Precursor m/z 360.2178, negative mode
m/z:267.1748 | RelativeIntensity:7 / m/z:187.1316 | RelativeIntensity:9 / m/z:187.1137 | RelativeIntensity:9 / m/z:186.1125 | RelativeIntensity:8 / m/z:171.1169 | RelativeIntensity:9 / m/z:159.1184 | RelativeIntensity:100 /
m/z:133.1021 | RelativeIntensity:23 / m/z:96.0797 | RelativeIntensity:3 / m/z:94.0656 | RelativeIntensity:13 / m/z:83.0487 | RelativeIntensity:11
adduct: [M-H]-
formula: C21H31NO4
fragments: 187.1137 C13H15O-; 159.1184 C12H15-; 133.1021 C10H13-; 94.0656 C6H8N-; 83.0487 C5H7O-
smiles: COCC1(C(=O)O)CCCN(C(=O)CCc2ccc(C(C)(C)C)cc2)C1
instrument: Bruker timsTOF Pro 2
collision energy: 60 eV
ccs: 209.9
